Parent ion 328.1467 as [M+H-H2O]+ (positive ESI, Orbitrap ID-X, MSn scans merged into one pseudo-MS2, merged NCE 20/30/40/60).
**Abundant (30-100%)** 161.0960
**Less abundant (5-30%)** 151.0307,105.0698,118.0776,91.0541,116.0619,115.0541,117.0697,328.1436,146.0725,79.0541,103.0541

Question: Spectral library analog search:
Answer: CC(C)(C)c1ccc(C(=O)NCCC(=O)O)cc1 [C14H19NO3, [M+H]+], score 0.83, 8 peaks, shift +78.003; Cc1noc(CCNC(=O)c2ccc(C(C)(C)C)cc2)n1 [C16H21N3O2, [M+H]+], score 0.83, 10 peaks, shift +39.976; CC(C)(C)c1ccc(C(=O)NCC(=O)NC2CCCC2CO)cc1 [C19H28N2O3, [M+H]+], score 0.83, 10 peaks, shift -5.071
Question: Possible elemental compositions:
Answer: C20H24ClNO2 (+1.3 ppm), C16H25FNO4P (-1.5 ppm), C10H19N9O5 (-2.7 ppm), C11H28N3O5PS (+3.6 ppm); 28 CHNOPSFCl formulas within 5 ppm
Question: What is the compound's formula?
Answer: C20H24ClNO2
Question: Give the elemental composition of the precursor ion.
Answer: C20H23ClNO+
Question: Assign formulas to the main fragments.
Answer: 161.0960 C11H13O+; 151.0307 C9H8Cl+; 118.0776 C9H10+; 117.0697 C9H9+; 116.0619 C9H8+; 115.0541 C9H7+; 105.0698 C8H9+; 91.0541 C7H7+
Question: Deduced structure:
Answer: CC(C)(C)c1ccc(C(=O)NCCC(O)c2cccc(Cl)c2)cc1
